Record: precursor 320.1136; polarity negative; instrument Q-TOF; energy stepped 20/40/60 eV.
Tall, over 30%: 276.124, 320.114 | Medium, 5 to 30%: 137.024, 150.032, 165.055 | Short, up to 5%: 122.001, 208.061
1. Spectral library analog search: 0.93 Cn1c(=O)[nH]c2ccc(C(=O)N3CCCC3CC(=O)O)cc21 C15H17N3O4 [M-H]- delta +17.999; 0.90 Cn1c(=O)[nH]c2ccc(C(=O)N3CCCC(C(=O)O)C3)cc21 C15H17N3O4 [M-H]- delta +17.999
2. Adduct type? [M-H]-
3. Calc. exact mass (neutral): 321.1212
4. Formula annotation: C16H19NO6
5. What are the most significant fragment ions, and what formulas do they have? 276.124 C15H18NO4-; 165.055 C9H9O3-; 150.032 C8H6O3-
6. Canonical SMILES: COc1cc(C(=O)N2CCCC(C(=O)O)C2)cc2c1OCCO2
7. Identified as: 1-(8-methoxy-2,3-dihydro-1,4-benzodioxine-6-carbonyl)piperidine-3-carboxylic acid
